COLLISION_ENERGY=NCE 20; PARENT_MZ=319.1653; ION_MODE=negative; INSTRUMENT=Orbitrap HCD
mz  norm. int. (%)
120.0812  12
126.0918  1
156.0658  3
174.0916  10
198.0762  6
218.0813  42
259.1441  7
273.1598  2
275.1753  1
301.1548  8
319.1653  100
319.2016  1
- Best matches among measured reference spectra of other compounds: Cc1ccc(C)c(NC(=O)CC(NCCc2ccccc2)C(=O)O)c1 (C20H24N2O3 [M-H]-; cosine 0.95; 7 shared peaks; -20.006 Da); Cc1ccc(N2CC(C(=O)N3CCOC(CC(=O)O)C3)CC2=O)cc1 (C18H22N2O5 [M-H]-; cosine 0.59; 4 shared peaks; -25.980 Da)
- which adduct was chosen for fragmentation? [M-H]-
- Which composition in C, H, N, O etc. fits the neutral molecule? C17H24N2O4
- What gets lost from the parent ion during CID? H2O (water) to 301.1548
- Resolved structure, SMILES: CCc1ccccc1NC(=O)CC(NCC1CCCO1)C(=O)O
